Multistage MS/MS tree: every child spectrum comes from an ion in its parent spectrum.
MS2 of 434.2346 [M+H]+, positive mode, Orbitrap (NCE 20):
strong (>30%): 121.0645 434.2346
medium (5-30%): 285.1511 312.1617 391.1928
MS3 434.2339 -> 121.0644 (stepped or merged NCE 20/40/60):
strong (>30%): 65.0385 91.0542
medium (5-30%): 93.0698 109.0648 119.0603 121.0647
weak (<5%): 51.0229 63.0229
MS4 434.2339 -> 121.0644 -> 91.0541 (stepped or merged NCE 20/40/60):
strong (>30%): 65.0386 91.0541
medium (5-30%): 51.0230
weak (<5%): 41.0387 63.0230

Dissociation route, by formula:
C25H29FN5O+ -(C17H20FN5)-> C8H9O+ -(CH2O)-> C7H7+
1. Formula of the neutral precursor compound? C25H28FN5O
2. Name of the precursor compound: 1-(2-FLUOROPHENYL)-4-{6-[(2-METHOXYPHENYL)METHYL]-5H,6H,7H,8H-PYRIDO[4,3-D]PYRIMIDIN-2-YL}PIPERAZINE
3. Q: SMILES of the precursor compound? COc1ccccc1CN1CCc2nc(N3CCN(c4ccccc4F)CC3)ncc2C1
